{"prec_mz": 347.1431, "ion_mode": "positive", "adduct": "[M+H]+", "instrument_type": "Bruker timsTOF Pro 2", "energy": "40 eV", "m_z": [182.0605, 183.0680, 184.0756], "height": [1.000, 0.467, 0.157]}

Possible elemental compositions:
C18H22N2O3S (+2.1 ppm), C11H25ClFN4O3P (+6.2 ppm), C10H21ClF2N6O3 (+7.7 ppm); 79 CHNOPSFCl formulas within 10 ppm
What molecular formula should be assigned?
C18H22N2O3S
Annotated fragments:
184.0756 C12H10NO+, 183.0680 C12H9NO+, 182.0605 C12H8NO+
Which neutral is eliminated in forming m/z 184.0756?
C6H13NO2S
Rings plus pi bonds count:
9
Give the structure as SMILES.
CC(NCc1cccnc1Oc1cccc(S(C)(=O)=O)c1)C1CC1
